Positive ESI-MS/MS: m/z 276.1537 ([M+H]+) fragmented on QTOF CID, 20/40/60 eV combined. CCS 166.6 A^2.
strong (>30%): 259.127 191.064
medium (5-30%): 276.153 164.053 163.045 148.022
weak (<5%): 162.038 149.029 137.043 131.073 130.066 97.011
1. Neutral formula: C15H21N3S
2. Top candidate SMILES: Cc1cc(C)c2nc(N3CCC(C)(N)CC3)sc2c1
